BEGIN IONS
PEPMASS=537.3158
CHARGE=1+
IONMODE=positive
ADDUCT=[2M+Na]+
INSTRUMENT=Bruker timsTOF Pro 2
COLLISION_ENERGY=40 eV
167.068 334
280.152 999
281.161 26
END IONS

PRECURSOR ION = C26H46N2NaO8+
FORMULA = C13H23NO4
RDBE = 3
SMILES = CC(C)(C)C(NC(=O)COC1CCCC1)C(=O)O
